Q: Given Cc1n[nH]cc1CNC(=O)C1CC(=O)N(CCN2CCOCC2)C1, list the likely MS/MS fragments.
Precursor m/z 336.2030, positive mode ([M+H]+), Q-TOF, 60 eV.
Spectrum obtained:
68.0498  6 C4H6N+ / 82.0655  19 C5H8N+ / 95.0609  100 C5H7N2+ / 110.0606  60 C6H8NO+ / 112.0401  6 C5H6NO2+ / 114.0911  4 C6H12NO+ / 126.0548  4 C6H8NO2+ / 155.0821  23 C7H11N2O2+
Ion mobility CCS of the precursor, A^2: 178.7
